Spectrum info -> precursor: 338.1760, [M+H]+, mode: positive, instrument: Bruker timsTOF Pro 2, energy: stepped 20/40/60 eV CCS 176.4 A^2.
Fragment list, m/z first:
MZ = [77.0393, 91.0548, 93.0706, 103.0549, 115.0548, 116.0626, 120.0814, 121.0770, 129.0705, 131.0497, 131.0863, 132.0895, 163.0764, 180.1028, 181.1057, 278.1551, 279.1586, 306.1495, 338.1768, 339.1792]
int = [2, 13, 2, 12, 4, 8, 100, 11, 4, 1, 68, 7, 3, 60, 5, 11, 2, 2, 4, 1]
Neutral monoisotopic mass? 337.1678. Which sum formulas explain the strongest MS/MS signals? 180.1028 C10H14NO2+, 131.0863 C10H11+, 120.0814 C8H10N+. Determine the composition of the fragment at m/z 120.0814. C8H10N+. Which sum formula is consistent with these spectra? C21H23NO3. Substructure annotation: ester, amide, methoxy, benzene ring. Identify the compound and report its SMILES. COC(=O)C(Cc1ccccc1)NC(=O)Cc1ccc2c(c1)CCC2.
